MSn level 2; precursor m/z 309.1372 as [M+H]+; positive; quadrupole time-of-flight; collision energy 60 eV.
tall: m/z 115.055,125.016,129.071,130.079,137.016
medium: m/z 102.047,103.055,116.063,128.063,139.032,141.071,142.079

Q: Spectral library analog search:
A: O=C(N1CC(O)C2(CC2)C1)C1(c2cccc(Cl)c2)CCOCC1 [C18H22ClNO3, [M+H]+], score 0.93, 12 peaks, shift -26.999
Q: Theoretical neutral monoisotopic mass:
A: 308.1292
Q: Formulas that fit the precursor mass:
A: C11H18F2N4O4 (+1.0 ppm), C16H21ClN2O2 (+2.5 ppm), C14H17F5N2 (-4.1 ppm), C22H16N2 (-4.6 ppm), C17H16N4O2 (+8.4 ppm); 35 CHNOPSFCl formulas within 10 ppm
Q: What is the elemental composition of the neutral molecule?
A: C16H21ClN2O2
Q: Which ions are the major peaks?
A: 142.079 C11H10+; 141.071 C11H9+; 137.016 C8H6Cl+; 130.079 C10H10+; 129.071 C10H9+; 128.063 C10H8+; 125.016 C7H6Cl+; 115.055 C9H7+
Q: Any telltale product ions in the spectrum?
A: 125.016 = chlorobenzyl
Q: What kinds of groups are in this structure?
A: amide, primary amine, benzene ring, pyrrolidine, aryl chloride
Q: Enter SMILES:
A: NC1CCN(C(=O)C2(c3cccc(Cl)c3)CCOCC2)C1
